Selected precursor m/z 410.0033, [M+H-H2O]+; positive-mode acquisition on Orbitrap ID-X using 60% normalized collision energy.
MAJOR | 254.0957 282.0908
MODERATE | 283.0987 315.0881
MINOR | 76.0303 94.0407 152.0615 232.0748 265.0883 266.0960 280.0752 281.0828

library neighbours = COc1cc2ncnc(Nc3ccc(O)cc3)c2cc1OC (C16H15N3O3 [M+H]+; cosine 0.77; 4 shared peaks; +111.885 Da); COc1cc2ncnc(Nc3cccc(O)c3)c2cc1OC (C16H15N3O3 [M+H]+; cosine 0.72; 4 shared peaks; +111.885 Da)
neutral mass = 427.0069
formula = C20H14INO2
rdbe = 14
smiles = O=C1c2ccccc2C(O)(c2ccccc2)N1c1ccc(I)cc1
